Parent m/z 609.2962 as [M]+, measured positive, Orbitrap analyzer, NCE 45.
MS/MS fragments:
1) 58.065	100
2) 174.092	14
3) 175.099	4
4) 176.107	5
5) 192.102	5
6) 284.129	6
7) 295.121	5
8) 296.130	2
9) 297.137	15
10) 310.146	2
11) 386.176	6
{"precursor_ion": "C37H41N2O6+", "fragments": "58.065 C3H8N+", "diagnostic_ions": "58.065 = dimethyliminium", "formula": "C37H41N2O6+", "class": "Ethers", "groups": "phenol; methoxy; tertiary amine; quaternary ammonium; benzene ring", "smiles": "COc1cc2c3cc1Oc1cc(ccc1O)CC1c4c(cc(OC)c(O)c4Oc4ccc(cc4)CC3N(C)CC2)CC[N+]1(C)C", "name": "tubocurarine chloride"}
